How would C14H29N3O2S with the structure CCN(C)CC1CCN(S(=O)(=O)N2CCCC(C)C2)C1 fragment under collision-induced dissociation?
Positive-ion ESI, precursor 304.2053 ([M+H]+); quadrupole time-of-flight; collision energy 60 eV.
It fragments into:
strong (>30%): 68.050 [C4H6N+] 72.081 [C4H10N+] 82.065 [C5H8N+] 98.096 [C6H12N+]
medium (5-30%): 69.070 [C5H9+] 83.073 [C5H9N+] 84.080 [C5H10N+] 112.113 [C7H14N+]
CCS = 169.1
